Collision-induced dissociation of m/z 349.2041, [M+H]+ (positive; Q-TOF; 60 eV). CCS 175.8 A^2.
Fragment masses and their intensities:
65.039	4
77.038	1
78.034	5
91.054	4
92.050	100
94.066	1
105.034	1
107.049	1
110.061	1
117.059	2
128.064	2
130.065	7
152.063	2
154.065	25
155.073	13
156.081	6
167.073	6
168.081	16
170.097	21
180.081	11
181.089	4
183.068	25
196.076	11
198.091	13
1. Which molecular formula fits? C21H24N4O
2. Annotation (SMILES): Cn1cc(C2CCCN2Cc2ccccc2OCc2ccccn2)cn1
